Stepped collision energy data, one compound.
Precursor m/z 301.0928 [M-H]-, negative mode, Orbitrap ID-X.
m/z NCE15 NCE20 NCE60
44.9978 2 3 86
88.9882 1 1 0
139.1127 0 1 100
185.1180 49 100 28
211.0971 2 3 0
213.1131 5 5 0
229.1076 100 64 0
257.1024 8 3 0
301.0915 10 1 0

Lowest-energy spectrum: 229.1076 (C11H17O5-) on top. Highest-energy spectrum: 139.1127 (C9H15O-) on top.
fragments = 229.1076 C11H17O5-; 185.1180 C10H17O3-; 139.1127 C9H15O-; 44.9978 CHO2-
formula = C13H18O8
smiles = C=C(C(=O)O)C(CCCCCCOC(=O)C(=O)O)C(=O)O
